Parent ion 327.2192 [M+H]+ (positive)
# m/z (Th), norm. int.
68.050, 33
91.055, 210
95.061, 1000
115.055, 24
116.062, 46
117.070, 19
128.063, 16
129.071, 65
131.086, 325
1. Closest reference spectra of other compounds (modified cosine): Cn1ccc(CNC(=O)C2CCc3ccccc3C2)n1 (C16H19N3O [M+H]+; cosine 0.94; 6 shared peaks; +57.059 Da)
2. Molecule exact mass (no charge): 326.2107
3. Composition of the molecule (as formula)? C19H26N4O
4. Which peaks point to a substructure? 91.055 = benzyl/tropylium
5. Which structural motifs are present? urea, benzene ring, imidazole
6. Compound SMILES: CC(C)c1ccc2c(c1)C(NC(=O)NCc1cn(C)cn1)CCC2
7. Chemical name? 3-[(1-methyl-1H-imidazol-4-yl)methyl]-1-[(1S)-7-(propan-2-yl)-1,2,3,4-tetrahydronaphthalen-1-yl]urea
8. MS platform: Bruker timsTOF Pro 2
9. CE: 60 eV
10. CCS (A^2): 185.9
